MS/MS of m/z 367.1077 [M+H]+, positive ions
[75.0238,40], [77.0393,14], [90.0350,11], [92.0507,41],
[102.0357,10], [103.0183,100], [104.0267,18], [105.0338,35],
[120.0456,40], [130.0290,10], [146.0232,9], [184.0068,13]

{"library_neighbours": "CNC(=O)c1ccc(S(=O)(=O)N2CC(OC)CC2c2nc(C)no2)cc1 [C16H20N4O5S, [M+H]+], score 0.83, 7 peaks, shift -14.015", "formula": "C15H18N4O5S", "fragments": "120.0456 C7H6NO+, 103.0183 C7H3O+, 92.0507 C6H6N+", "groups": "amide, sulfonamide, benzene ring", "smiles": "Cc1noc(C2CCC(CNS(=O)(=O)c3cccc(C(N)=O)c3)O2)n1", "instrument": "Bruker timsTOF Pro 2", "collision_energy": "60 eV", "ccs": "175.7"}
